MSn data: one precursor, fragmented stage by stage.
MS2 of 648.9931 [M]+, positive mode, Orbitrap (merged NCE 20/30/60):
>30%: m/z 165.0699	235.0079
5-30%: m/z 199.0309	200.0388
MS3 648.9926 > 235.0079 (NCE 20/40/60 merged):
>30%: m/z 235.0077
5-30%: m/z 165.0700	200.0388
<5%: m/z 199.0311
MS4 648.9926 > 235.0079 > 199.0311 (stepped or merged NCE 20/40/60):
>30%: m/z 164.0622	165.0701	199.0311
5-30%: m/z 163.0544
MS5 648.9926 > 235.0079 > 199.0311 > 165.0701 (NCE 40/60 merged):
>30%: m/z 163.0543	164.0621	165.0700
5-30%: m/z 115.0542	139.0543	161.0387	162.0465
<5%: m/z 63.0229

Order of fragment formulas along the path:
C31H23Cl6N2O+ -(C18H14Cl4N2O)-> C13H9Cl2+ -(ClH)-> C13H8Cl+
{"formula": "C31H23Cl6N2O+", "class": "Benzene and substituted derivatives / Diphenylmethanes", "smiles": "Clc1ccc(C(c2ccc(Cl)cc2)n2cc[n+](CC(OCc3ccc(Cl)cc3Cl)c3ccc(Cl)cc3Cl)c2)cc1", "name": "Calmidazolium"}
